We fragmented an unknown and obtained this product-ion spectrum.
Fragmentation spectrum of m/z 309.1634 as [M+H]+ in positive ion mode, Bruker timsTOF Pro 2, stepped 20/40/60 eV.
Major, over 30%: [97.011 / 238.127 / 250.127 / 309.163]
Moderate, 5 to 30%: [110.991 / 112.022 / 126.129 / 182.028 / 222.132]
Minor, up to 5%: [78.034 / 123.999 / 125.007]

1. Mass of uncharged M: 308.1558
2. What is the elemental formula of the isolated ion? C16H25N2O2S+
3. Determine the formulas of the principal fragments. 250.127 C14H20NOS+; 238.127 C13H20NOS+; 97.011 C5H5S+
4. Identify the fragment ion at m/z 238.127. C13H20NOS+
5. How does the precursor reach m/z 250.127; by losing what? C2H5NO
6. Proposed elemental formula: C16H24N2O2S
7. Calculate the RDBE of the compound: 6
8. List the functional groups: amide, piperidine, thiophene
9. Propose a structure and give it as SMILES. CCC1(C)CCCN(C(=O)c2ccc(CNC(C)=O)s2)C1
10. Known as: N-{[5-(3-ethyl-3-methylpiperidine-1-carbonyl)thiophen-2-yl]methyl}acetamide
